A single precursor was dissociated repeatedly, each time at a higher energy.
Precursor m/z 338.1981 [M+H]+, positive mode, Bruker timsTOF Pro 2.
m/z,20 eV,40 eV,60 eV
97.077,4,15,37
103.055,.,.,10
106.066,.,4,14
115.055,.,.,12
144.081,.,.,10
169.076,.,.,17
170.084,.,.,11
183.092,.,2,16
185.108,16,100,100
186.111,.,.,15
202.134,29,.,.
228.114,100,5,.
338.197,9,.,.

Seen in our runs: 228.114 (C13H14N3O+) tops the low-energy scan, 185.108 (C12H13N2+) tops the high-energy scan.
Q: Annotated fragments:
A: 228.114 C13H14N3O+; 202.134 C12H16N3+; 185.108 C12H13N2+; 183.092 C12H11N2+; 170.084 C11H10N2+; 169.076 C11H9N2+; 106.066 C7H8N+; 97.077 C5H9N2+
Q: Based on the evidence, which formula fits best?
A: C19H23N5O
Q: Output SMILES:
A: c1ccccc1C(Cc1nccn1C)NC(=O)NCCn1cccc1
Q: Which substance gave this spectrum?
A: 1-[2-(1-methyl-1H-imidazol-2-yl)-1-phenylethyl]-3-[2-(1H-pyrrol-1-yl)ethyl]urea
